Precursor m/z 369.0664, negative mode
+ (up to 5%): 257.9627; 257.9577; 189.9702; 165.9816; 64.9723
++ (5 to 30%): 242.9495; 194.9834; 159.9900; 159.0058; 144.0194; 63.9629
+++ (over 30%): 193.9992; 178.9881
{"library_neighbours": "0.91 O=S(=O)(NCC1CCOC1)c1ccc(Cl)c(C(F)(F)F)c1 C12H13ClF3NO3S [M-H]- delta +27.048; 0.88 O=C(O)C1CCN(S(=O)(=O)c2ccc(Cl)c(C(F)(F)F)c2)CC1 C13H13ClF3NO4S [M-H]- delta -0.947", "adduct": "[M-H]-", "formula": "C14H18ClF3N2O2S", "smiles": "Clc1ccc(S(=O)(=O)NC2CCCN(CC)C2)cc1C(F)(F)F", "name": "4-chloro-N-(1-ethylpiperidin-3-yl)-3-(trifluoromethyl)benzene-1-sulfonamide", "instrument": "Bruker timsTOF Pro 2", "collision_energy": "60 eV", "ccs": "178.4"}
